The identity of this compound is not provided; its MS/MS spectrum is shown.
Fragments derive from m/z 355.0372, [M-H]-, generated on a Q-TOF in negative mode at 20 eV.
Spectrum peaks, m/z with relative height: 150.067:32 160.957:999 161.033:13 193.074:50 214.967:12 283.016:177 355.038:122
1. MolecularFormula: C14H14Cl2N4O3
2. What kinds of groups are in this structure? amide; benzene ring; pyrazole; aryl chloride
3. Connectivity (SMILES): CC(Oc1cccc(Cl)c1Cl)C(=O)Nc1ccn(CC(N)=O)n1
